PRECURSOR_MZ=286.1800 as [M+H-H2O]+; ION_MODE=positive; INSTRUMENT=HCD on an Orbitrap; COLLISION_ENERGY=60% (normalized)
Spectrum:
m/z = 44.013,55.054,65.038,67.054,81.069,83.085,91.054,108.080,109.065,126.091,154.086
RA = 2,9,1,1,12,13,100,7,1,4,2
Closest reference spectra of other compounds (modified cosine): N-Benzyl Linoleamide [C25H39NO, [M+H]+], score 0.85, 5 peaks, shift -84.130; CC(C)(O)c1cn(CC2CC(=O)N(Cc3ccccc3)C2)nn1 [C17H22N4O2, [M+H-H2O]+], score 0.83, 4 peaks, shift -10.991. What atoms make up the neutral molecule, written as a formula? C18H25NO3. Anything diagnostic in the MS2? 91.054 = benzyl/tropylium. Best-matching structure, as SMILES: CC(CCc1ccccc1)NC(=O)C1CCCCC1C(=O)O. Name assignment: 2-[(4-phenylbutan-2-yl)carbamoyl]cyclohexanecarboxylic acid.
